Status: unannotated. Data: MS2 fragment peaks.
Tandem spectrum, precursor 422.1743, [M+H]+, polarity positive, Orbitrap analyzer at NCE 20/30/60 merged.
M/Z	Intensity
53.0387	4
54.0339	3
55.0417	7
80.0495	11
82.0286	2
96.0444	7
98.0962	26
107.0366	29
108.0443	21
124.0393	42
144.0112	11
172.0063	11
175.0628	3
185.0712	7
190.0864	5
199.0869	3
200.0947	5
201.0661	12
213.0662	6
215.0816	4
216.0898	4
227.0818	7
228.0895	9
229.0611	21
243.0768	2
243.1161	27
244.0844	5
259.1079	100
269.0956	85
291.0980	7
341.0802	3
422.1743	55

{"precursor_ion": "C20H28N3O5S+", "formula": "C20H27N3O5S", "rdbe": "9", "groups": "amide, methoxy, sulfonamide, benzene ring, piperidine", "smiles": "COc1ccc(OC)c(NC(=O)c2cc(S(=O)(=O)N3CCCC(C)C3)cn2C)c1"}
